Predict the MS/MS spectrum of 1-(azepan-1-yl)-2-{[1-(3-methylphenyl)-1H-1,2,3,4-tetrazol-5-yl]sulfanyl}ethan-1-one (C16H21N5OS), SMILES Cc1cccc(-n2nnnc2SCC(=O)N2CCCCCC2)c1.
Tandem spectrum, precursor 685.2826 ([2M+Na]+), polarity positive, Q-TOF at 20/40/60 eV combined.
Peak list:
Mz 354.136 Int 100, Mz 326.130 Int 29, Mz 195.069 Int 20, Mz 120.079 Int 18, Mz 162.090 Int 9, Mz 227.025 Int 4, Mz 194.062 Int 2
CCS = 263.2
